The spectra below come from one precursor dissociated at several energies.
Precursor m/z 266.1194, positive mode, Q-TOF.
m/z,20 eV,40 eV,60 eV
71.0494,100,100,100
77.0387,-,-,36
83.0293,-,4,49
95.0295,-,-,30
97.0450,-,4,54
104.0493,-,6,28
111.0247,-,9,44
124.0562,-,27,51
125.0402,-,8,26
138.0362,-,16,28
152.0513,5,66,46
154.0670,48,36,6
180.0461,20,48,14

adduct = [M+H]+
fragments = 180.0461 C9H7FNO2+; 154.0670 C8H9FNO+; 152.0513 C8H7FNO+; 138.0362 C7H5FNO+; 125.0402 C7H6FO+; 124.0562 C7H7FN+; 111.0247 C6H4FO+; 104.0493 C7H6N+
formula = C14H16FNO3
smiles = O=C(CC1CCCO1)N1CCOc2ccc(F)cc21
name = 1-(6-fluoro-3,4-dihydro-2H-1,4-benzoxazin-4-yl)-2-(oxolan-2-yl)ethan-1-one
